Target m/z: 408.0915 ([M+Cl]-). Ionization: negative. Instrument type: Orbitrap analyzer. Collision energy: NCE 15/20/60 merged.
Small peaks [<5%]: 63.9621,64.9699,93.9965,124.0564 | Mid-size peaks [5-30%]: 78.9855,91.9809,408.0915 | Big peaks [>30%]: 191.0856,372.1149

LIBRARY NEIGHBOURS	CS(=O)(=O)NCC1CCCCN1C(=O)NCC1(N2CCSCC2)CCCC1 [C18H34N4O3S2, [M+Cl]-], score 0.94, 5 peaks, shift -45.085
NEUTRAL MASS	373.1227
FORMULA	C16H24ClN3O3S
FRAGMENTS	372.1149 C16H23ClN3O3S-; 191.0856 C7H15N2O2S-; 93.9965 CH4NO2S-; 91.9809 CH2NO2S-; 78.9855 CH3O2S-; 64.9699 HO2S-
RDBE	6
SMILES	CS(=O)(=O)NCC1CCCCN1C(=O)NCCc1ccc(Cl)cc1
